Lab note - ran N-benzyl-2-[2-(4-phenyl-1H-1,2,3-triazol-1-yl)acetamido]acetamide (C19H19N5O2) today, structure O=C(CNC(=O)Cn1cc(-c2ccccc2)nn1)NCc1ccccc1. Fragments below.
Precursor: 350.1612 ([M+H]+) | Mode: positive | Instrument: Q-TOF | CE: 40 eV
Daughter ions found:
91.0549 (100), 103.0549 (5), 105.0342 (5), 118.0655 (6), 120.0813 (3), 130.0655 (9), 132.0813 (4), 148.0763 (4), 159.0911 (9), 186.0676 (3), 215.0927 (6)
Collision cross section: 189.0
